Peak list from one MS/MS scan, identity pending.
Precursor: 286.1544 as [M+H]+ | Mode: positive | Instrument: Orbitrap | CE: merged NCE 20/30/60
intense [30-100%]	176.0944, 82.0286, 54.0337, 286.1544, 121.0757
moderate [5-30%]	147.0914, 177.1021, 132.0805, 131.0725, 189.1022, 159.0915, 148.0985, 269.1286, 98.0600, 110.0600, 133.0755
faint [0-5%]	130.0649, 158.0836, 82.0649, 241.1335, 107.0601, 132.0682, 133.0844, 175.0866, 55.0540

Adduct [M+H]+ -> M = 286.1544 - 1.0073 = 285.1471 Da
5 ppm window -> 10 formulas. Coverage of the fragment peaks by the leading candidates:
C11H20ClN7 +0.9 ppm, 74%
C16H19N3O2 -2.1 ppm, 98%
C7H21FN7O2P -2.5 ppm, 71%
C9H16FN9O +3.3 ppm, 97%
C9H19N9S -4.5 ppm, 46%
C16H19N3O2 explains m/z 269.1286 as C16H17N2O2+, a fragment for which C9H16FN9O has no subformula.
Top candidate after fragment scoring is C16H19N3O2 at -2.1 ppm with RDBE 9.
Breaking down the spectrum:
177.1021 C10H13N2O+, loss of C6H7NO
176.0944 C10H12N2O+, loss of C6H8NO
147.0914 C9H11N2+, loss of C7H9NO2
132.0805 C9H10N+, loss of C7H10N2O2
121.0757 C7H9N2+, loss of C9H11NO2
82.0286 C4H4NO+, loss of C12H16N2O
54.0337 C3H4N+, loss of C13H16N2O2
Proposed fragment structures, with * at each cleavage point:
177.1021 *Nc1ccc2c(c1)CCCC(=O)N2
176.0944 *Nc1ccc2c(c1)CCCC(=O)N2
Assigned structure CCc1nocc1CNc1ccc2c(c1)CCCC(=O)N2; molecular formula C16H19N3O2.
